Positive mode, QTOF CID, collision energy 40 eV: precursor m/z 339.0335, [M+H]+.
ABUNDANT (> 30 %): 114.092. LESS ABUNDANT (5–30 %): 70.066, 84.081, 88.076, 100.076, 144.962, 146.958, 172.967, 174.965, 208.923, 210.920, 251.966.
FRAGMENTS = 208.923 C6H3Cl2O2S+; 114.092 C6H12NO+; 100.076 C5H10NO+
FORMULA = C12H16Cl2N2O3S
RDBE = 5
GROUPS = tertiary amine; sulfonamide; benzene ring; morpholine; aryl chloride
SMILES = O=S(=O)(NCCN1CCOCC1)c1cc(Cl)ccc1Cl
